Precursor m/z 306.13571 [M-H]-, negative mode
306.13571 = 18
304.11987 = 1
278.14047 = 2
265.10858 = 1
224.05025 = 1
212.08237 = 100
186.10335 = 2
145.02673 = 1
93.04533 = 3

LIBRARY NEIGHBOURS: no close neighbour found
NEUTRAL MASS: 307.1433
CANDIDATE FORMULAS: C13H22FNO6 (-0.4 ppm), C17H17N5O (-1.1 ppm), C16H21NO5 (+3.3 ppm), C14H23F2NO2S (+4.0 ppm); 12 CHNOPSFCl formulas within 5 ppm
FORMULA: C17H17N5O
FRAGMENTS: 212.08237 C12H10N3O-
GROUPS: amide, benzene ring, imidazole
SMILES: Cc1cnc(C(=O)Nc2cccc(-c3nc(C)c(C)[nH]3)c2)cn1
INSTRUMENT: Orbitrap ID-X
COLLISION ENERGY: 30% (normalized)
